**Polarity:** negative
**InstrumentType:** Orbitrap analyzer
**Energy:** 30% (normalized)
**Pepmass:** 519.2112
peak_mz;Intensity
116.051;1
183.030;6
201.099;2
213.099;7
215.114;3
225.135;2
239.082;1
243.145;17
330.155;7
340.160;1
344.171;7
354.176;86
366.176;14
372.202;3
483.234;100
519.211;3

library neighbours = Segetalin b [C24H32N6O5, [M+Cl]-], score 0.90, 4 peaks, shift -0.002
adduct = [M+Cl]-
candidate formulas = C23H43F2O2PS2 (+1.6 ppm), C27H37ClN4S (-2.0 ppm), C24H32N6O5 (-3.3 ppm); 96 CHNOPSFCl formulas within 5 ppm
formula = C24H32N6O5
fragments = 483.234 C24H31N6O5-
class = Carboxylic acids and derivatives / Amino acids, peptides, and analogues
smiles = CC1NC(=O)CNC(=O)C(C(C)C)NC(=O)C(C)NC(=O)C(Cc2c[nH]c3ccccc23)NC1=O
name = 9-(1H-indol-3-ylmethyl)-6,12-dimethyl-3-propan-2-yl-1,4,7,10,13-pentazacyclopentadecane-2,5,8,11,14-pentone
